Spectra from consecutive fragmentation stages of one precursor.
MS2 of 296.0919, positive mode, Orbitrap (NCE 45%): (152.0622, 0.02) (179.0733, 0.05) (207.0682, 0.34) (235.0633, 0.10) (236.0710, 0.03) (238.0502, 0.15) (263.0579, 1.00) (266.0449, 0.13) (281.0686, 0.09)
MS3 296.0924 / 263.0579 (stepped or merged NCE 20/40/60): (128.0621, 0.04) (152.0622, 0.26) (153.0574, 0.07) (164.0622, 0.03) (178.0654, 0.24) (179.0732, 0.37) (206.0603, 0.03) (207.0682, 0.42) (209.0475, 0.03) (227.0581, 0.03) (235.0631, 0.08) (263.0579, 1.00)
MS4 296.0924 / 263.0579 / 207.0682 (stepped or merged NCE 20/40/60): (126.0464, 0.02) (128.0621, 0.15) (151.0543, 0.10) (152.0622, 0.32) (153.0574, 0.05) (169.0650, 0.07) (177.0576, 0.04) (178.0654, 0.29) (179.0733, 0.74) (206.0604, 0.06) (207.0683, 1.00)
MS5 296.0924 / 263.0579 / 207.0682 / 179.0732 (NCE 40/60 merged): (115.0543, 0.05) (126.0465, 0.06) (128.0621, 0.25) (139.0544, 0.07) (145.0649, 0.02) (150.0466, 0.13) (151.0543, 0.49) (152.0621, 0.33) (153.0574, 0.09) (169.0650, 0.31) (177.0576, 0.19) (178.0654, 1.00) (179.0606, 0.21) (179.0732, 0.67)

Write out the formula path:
C17H14NO4+, minus CH5O gives C16H9NO3+, minus C2O2 gives C14H9NO+, minus CO gives C13H9N+
ADDUCT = [M+H]+
FORMULA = C17H13NO4
CLASS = Aristolactams
NAME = Piperolactam D
SMILES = COc1c(OC)c(O)c2c3c(cc4ccccc42)NC(=O)c13
MAIN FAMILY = Piperaceae
